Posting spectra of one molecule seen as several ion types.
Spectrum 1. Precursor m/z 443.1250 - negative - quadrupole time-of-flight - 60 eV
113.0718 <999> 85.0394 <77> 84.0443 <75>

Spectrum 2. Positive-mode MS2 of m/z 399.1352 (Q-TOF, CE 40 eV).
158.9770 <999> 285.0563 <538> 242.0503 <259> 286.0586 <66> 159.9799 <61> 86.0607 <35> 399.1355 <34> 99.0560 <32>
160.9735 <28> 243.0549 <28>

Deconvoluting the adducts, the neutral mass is 398.1268 from 443.1250 as [M+HCOO]-; 398.1279 from 399.1352 as [M+H]+.
State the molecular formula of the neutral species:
C18H24Cl2N4O2
Peak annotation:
from the [M+HCOO]- precursor, 113.0718 C5H9N2O-; 85.0394 C3H5N2O-; 84.0443 C4H6NO-
What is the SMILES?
O=C1CCN(C(=O)NC2CCN(Cc3ccc(Cl)c(Cl)c3)CC2)CCN1
